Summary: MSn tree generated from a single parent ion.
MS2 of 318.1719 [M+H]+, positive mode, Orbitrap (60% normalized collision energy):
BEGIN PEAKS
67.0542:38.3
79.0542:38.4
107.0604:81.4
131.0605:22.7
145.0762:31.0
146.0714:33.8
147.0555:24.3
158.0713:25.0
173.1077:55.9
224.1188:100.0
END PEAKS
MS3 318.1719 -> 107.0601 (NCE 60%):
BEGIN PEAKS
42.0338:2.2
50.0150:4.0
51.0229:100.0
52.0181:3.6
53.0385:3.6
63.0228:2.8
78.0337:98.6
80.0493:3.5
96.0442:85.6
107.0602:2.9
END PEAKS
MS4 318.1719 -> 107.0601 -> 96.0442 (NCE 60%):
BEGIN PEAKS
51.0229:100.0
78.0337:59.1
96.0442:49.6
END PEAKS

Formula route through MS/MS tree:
C19H20N5+ -(C13H13N3)-> C6H7N2+
{"formula": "C19H19N5", "smiles": "c1ccc(N2CC3CCN(c4cnc5ccccc5n4)C3C2)nc1"}
